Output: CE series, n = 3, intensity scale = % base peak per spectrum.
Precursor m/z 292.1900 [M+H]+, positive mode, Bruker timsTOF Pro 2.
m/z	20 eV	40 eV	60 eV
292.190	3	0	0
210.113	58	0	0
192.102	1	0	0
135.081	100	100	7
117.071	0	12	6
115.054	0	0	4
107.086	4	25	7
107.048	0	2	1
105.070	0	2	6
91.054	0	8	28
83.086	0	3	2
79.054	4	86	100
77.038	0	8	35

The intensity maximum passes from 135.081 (C9H11O+) at low energy to 79.054 (C6H7+) at high energy.
1. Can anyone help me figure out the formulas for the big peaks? 210.113 C11H16NO3+; 135.081 C9H11O+; 117.071 C9H9+; 107.086 C8H11+; 91.054 C7H7+; 79.054 C6H7+; 77.038 C6H5+
2. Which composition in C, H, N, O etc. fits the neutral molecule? C17H25NO3
3. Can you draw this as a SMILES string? O=C(CNC(=O)C1C2C3CCC(C3)C12)OC1CCCCC1
